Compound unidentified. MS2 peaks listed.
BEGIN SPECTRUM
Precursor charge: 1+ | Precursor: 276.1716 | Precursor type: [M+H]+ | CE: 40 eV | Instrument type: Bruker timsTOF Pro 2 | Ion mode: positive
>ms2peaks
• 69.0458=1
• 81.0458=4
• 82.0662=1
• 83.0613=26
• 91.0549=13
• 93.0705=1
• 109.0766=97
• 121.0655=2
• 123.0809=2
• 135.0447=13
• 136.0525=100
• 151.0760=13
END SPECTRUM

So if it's [M+H]+, the molecule itself is 276.1716 - 1.0073 = 275.1643 Da.
Mass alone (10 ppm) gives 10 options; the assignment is C15H21N3O2, error +3.4 ppm, RDBE 7.
Can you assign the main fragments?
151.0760 C9H11O2+, loss of C6H11N3
135.0447 C8H7O2+, loss of C7H15N3
109.0766 C6H9N2+, loss of C9H13NO2
91.0549 C7H7+, loss of C8H15N3O2; benzyl/tropylium
83.0613 C4H7N2+, loss of C11H15NO2
81.0458 C4H5N2+, loss of C11H17NO2
Portions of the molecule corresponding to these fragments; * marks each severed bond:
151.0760 *Cc1cccc(OC)c1OC
135.0447 *c1cccc(OC)c1OC
109.0766 *C(C)c1nccn1C
83.0613 *c1nccn1C
Output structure COc1cccc(CNC(C)c2nccn2C)c1OC, formula C15H21N3O2.
